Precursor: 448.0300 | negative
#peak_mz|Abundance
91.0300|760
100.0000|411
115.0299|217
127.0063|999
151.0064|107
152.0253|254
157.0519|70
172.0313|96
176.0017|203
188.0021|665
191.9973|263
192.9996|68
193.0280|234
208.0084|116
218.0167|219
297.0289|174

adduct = [M-H]-
formula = C18H11Cl2F2N7O
fragments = 218.0167 C10H2F2N3O-, 208.0084 C9H4ClFN3-, 188.0021 C9H3ClN3-, 176.0017 C8H3ClN3-, 100.0000 C4F2N-
smiles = O=C(Nc1ccc(-n2cncn2)c(Cl)c1)c1cnn(-c2ncccc2Cl)c1C(F)F
instrument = Bruker timsTOF Pro 2
collision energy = 60 eV
ccs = 203.0
